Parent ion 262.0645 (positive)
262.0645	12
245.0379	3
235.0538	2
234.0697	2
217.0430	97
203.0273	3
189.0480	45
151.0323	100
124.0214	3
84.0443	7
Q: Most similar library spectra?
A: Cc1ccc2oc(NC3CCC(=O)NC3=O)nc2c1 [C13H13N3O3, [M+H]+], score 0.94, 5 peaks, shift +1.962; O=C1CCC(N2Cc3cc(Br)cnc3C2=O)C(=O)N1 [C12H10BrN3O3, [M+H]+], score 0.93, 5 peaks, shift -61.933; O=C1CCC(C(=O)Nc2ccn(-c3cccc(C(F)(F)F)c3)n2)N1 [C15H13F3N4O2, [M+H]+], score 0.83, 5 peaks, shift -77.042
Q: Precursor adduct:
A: [M+H]+
Q: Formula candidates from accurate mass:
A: C12H11N3O2S (+0.1 ppm), C6H10F3N3O5 (-0.1 ppm), C20H7N (-2.4 ppm); 16 CHNOPSFCl formulas within 5 ppm
Q: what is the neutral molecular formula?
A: C12H11N3O2S
Q: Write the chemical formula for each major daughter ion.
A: 217.0430 C11H9N2OS+, 189.0480 C10H9N2S+, 151.0323 C7H7N2S+
Q: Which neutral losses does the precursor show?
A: CH3NO (formamide (or NH3 + CO)) to 217.0430
Q: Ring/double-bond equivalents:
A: 9
Q: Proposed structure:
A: O=C1CCC(Nc2nc3ccccc3s2)C(=O)N1
Q: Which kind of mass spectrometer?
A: Orbitrap ID-X
Q: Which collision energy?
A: NCE 30%
